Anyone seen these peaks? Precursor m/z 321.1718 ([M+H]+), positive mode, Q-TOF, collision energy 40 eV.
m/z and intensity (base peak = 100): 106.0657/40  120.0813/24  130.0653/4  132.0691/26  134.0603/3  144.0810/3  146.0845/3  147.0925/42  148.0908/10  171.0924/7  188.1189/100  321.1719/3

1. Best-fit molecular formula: C19H20N4O
2. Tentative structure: C(Cc1ccncc1)C(=O)Nc1cc(C)nn1-c1ccc(C)cc1
